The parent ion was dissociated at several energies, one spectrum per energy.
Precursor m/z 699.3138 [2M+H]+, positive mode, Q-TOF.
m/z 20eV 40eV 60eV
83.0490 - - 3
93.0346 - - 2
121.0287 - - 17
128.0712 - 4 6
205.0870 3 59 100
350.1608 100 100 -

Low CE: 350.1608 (C18H24NO6+) most intense. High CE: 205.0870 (C12H13O3+) most intense.
fragments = 350.1608 C18H24NO6+; 205.0870 C12H13O3+; 121.0287 C7H5O2+
formula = C18H23NO6
smiles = O=C(O)CC1CN(C(=O)c2cccc(OCC3CCCO3)c2)CCO1
